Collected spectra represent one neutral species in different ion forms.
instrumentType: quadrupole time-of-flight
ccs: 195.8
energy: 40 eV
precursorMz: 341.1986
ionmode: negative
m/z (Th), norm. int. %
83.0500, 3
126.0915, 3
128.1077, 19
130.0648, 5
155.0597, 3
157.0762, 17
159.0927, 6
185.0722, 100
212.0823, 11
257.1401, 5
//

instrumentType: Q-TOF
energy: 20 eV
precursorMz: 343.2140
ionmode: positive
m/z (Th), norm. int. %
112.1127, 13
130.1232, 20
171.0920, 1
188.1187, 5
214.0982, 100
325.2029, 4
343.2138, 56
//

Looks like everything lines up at 342.2059 from 341.1986 as [M-H]-; 342.2067 from 343.2140 as [M+H]+ neutral.
Which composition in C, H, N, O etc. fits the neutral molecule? C19H26N4O2
Identify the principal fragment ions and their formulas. from the [M-H]- precursor, 212.0823 C12H10N3O-; 185.0722 C11H9N2O-; 159.0927 C10H11N2-; 157.0762 C10H9N2-; 128.1077 C7H14NO-
Molecular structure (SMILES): c1(NC(=O)N(C)CC2(O)CCCC2)cnn(-c2ccc(C)cc2C)c1
Any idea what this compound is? 1-[1-(2,4-dimethylphenyl)-1H-pyrazol-4-yl]-3-[(1-hydroxycyclopentyl)methyl]-3-methylurea
